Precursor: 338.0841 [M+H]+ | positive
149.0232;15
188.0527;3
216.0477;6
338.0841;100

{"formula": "C19H15NO3S", "precursor_ion": "C19H16NO3S+", "fragments": "216.0477 C12H10NOS+, 149.0232 C8H5O3+", "rdbe": "13", "smiles": "Cc1cc(SCC(=O)c2ccc3c(c2)OCO3)nc2ccccc12", "instrument": "Orbitrap ID-X", "collision_energy": "NCE 20"}
